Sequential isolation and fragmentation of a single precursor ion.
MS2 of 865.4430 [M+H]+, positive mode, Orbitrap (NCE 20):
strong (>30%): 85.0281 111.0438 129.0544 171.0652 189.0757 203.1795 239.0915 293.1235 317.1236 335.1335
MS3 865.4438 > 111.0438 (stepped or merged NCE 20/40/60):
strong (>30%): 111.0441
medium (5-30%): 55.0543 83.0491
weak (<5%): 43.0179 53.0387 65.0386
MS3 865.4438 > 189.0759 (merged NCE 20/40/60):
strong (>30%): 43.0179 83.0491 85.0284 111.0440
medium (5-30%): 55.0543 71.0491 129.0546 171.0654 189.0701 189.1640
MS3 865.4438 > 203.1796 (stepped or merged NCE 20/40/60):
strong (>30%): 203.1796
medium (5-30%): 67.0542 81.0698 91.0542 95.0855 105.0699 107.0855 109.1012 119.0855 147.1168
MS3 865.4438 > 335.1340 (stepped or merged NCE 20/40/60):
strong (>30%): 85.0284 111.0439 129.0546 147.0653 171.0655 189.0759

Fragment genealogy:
C41H69O19+ -(C35H62O17)-> C6H7O2+
C41H69O19+ -(C33H56O14)-> C8H13O5+
C41H69O19+ -(C26H46O19)-> C15H23+
C41H69O19+ -(C27H46O10)-> C14H23O9+
MolecularFormula:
C41H68O19
Best-matching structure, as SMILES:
C=CC(C)(O)CCC=C(C)CCC=C(C)COC1OC(C)C(OC2OC(C)C(OC3OC(C)C(OC4OC(C)C(OC(C)=O)C(O)C4O)C(O)C3O)C(O)C2O)C(O)C1O
